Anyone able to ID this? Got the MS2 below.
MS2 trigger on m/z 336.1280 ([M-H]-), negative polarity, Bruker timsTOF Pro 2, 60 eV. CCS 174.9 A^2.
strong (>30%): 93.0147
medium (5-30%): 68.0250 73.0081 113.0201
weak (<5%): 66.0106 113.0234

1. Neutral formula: C15H17F2N5O2
2. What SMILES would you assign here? O=C(CCCn1cncn1)NCCNC(=O)c1ccc(F)cc1F
